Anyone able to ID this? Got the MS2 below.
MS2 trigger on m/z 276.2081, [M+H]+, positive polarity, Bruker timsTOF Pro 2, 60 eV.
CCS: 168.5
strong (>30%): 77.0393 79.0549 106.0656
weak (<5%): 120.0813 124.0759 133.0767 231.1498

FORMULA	C16H25N3O
GROUPS	amide, tertiary amine, pyridine, piperidine
SMILES	Cc1ccc(C(=O)N2CCCCC2CN(C)C)nc1C
NAME	{[1-(5,6-dimethylpyridine-2-carbonyl)piperidin-2-yl]methyl}dimethylamine
